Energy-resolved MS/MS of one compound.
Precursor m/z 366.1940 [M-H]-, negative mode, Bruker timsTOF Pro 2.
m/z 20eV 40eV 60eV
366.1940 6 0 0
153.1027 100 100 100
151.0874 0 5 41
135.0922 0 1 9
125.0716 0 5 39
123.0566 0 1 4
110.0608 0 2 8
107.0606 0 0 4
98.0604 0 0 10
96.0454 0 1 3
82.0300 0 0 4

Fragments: 153.1027 C8H13N2O-, 151.0874 C8H11N2O-, 125.0716 C6H9N2O-, 98.0604 C5H8NO-
Formula: C20H25N5O2
Smiles: O=C(NC1CC1)C1CCCN1C(=O)NCCc1cnn(-c2ccccc2)c1
